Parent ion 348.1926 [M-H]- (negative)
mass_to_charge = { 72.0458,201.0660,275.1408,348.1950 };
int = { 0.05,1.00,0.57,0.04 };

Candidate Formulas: C16H29F2N3OS (-0.2 ppm), C18H27N3O4 (-0.8 ppm), C11H24F5N7 (-4.2 ppm); 28 CHNOPSFCl formulas within 10 ppm
Formula: C18H27N3O4
Rdbe: 7
Smiles: CNC(=O)CC1(O)CCCN(C(=O)c2cccnc2OCC(C)C)C1
Instrument: Bruker timsTOF Pro 2
Collision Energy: 20 eV
Ccs: 185.2
